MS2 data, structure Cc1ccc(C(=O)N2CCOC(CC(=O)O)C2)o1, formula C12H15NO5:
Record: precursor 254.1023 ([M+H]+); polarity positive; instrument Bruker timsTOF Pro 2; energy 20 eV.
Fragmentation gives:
# Major
109.0288 [C6H5O2+] 194.0815 [C10H12NO3+]
# Moderate
110.0604 [C6H8NO+] 128.0709 [C6H10NO2+] 236.0916 [C12H14NO4+] 254.1028 [C12H16NO5+]
# Minor
86.0602 [C4H8NO+] 208.0973 [C11H14NO3+]
Collision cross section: 151.8
